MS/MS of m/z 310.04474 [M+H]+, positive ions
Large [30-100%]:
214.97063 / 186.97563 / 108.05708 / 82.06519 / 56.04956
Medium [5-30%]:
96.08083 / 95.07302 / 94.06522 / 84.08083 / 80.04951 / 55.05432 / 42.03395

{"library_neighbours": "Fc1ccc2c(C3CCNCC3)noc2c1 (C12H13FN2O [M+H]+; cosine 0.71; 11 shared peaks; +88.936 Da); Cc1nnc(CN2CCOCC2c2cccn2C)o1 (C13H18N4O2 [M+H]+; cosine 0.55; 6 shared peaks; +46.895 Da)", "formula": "C14H16BrNO2", "fragments": "84.08083 C5H10N+, 82.06519 C5H8N+, 56.04956 C3H6N+, 55.05432 C4H7+, 42.03395 C2H4N+", "rdbe": "7", "class": "Organoheterocyclic compounds > Benzofurans", "name": "Brofaromine", "smiles": "COc1cc(Br)c2oc(C3CCNCC3)cc2c1", "instrument": "Orbitrap ID-X", "collision_energy": "NCE 60%"}
